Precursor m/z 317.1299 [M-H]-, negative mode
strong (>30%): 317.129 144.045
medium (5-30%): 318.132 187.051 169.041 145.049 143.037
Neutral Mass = 318.1368
Candidate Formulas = C9H23FN4O5S (-0.4 ppm), C20H18N2O2 (+1.1 ppm), C12H22N4O4S (+3.1 ppm), C10H25ClFN4O2P (-5.0 ppm), C11H25Cl2FN4O (-5.6 ppm); 44 CHNOPSFCl formulas within 10 ppm
Formula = C20H18N2O2
Precursor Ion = C20H17N2O2-
Fragments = 187.051 C10H7N2O2-; 169.041 C10H5N2O-; 144.045 C9H6NO-; 143.037 C9H5NO-
Smiles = CC1Cc2ccccc2C1NC(=O)c1c[nH]c2ccccc2c1=O
Instrument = Bruker timsTOF Pro 2
Collision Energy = 40 eV
Ccs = 179.9
